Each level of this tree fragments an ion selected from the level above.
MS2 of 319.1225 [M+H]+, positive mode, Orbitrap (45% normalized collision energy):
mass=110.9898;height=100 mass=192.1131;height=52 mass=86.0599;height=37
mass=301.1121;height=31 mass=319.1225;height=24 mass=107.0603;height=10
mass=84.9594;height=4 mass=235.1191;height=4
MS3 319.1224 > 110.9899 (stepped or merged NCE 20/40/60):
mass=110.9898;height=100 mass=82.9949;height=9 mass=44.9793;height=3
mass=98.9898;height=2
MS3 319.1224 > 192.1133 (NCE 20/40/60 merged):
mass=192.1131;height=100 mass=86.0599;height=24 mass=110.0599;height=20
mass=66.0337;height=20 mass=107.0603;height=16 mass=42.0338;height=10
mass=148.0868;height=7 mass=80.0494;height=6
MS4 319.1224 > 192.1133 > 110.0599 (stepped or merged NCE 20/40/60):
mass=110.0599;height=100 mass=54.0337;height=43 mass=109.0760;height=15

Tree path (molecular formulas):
C15H19N4O2S+ -(C10H16N4O)-> C5H3OS+
C15H19N4O2S+ -(C5H5NOS)-> C10H14N3O+
Q: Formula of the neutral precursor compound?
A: C15H18N4O2S
Q: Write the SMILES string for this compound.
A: Cc1cc(N2CCOCC2)nc(CNC(=O)c2cccs2)n1
